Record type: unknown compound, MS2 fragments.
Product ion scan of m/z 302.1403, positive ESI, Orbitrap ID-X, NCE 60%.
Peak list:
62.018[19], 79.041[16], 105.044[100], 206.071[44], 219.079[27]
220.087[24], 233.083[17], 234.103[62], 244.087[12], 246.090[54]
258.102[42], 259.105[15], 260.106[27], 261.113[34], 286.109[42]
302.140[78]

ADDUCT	[M+H]+
NEUTRAL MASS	301.1327
PRECURSOR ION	C18H16N5+
FRAGMENTS	286.109 C17H12N5+, 206.071 C13H8N3+, 79.041 C5H5N+
FORMULA	C18H15N5
RDBE	14
GROUPS	benzene ring, pyridine, pyrazole, pyrimidine
SMILES	Cc1cc(C)n(-c2nc(-c3cccnc3)nc3ccccc23)n1
